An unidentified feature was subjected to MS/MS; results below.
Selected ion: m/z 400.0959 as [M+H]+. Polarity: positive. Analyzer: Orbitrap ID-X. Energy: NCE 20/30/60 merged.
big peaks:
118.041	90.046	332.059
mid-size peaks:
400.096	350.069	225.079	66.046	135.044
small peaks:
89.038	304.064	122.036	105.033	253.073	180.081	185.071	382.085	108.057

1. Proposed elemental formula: C19H17N3O5S
2. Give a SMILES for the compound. CS(=O)(=O)c1cc(NC(=O)c2ccc(Cn3cccn3)cc2)cc(C(=O)O)c1
